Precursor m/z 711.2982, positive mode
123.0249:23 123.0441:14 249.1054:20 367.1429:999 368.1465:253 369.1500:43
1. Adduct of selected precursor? [2M+Na]+
2. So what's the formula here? C19H21FN2O3
3. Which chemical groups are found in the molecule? amide, benzene ring, furan, aryl fluoride
4. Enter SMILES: CCc1ccc(C(=O)N2CCCN(C(=O)c3ccccc3F)CC2)o1
5. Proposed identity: 1-(5-ethylfuran-2-carbonyl)-4-(2-fluorobenzoyl)-1,4-diazepane
6. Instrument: Bruker timsTOF Pro 2
7. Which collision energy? 60 eV
8. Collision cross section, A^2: 257.8
